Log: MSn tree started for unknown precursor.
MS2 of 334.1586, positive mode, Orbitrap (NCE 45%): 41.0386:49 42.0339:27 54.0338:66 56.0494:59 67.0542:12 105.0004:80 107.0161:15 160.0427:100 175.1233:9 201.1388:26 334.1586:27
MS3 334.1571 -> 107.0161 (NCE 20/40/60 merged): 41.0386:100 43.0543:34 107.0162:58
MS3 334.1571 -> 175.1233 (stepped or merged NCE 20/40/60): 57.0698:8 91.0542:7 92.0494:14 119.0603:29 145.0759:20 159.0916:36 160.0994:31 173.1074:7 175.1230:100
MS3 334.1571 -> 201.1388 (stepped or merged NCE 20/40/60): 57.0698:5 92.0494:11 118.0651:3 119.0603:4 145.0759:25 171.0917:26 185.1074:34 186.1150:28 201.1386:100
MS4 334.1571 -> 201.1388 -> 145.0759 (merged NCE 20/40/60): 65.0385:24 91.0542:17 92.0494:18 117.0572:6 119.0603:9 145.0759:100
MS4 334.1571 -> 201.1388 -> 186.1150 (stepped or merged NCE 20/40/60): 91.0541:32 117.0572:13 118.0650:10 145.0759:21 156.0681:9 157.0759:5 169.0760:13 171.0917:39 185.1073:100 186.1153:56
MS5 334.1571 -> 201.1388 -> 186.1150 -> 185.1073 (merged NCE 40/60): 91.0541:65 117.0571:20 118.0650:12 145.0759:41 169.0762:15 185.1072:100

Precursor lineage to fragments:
C17H24N3O2S+ -(C14H17N3)-> C3H7O2S+
C17H24N3O2S+ -(C6H9NO2S)-> C11H15N2+
C17H24N3O2S+ -(C4H7NO2S)-> C13H17N2+ -(C4H8)-> C9H9N2+
C17H24N3O2S+ -(C4H7NO2S)-> C13H17N2+ -(CH3)-> C12H14N2+ -(H)-> C12H13N2+
ADDUCT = [M+H]+
FORMULA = C17H23N3O2S
SMILES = CC(C)(C)c1nc2ccccc2n1C1CN(S(=O)(=O)C2CC2)C1
